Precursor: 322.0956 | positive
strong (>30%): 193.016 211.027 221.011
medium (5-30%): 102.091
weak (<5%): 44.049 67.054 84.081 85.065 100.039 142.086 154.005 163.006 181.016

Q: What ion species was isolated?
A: [M+H]+
Q: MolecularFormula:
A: C15H16ClN3O3
Q: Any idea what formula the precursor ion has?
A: C15H17ClN3O3+
Q: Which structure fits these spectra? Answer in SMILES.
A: O=C(Cn1cnc2cc(Cl)ccc2c1=O)NCC1CCCO1
Q: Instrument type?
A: Orbitrap ID-X
Q: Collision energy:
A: NCE 30%
